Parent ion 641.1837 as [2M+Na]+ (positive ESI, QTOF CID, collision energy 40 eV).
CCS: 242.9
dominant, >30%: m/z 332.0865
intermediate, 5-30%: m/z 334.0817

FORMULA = C14H19N3OS2
